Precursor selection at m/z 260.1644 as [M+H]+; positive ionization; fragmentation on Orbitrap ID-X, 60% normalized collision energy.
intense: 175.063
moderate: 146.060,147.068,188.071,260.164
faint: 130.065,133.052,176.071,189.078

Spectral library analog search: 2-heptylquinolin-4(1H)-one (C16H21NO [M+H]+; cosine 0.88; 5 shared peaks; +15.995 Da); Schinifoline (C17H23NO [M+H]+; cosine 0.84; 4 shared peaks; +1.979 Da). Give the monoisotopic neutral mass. 259.1572. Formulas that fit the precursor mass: C16H21NO2 (-0.4 ppm), C11H22ClN5 (+2.9 ppm), C11H21F4NO (+4.6 ppm), C13H22FNO3 (-4.8 ppm); 6 CHNOPSFCl formulas within 5 ppm. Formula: C16H21NO2. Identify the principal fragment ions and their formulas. 188.071 C11H10NO2+, 175.063 C10H9NO2+, 147.068 C9H9NO+, 146.060 C9H8NO+. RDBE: 7. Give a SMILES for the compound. c12ccccc1[nH]c(CCCCCCC)c(O)c2=O. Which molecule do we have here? 2-HEPTYL-3-HYDROXY-4-QUINOLONE. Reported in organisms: Pseudomonas aeruginosa.
